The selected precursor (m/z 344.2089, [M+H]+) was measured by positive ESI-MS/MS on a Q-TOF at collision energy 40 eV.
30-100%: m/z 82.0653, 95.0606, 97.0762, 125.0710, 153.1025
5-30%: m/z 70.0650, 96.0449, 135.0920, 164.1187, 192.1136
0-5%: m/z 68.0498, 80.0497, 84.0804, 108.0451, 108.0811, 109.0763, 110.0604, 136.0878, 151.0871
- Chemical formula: C18H25N5O2
- What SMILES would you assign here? CN(C)Cc1cc(OC2CCN(Cc3nc(C4CC4)no3)C2)ccn1
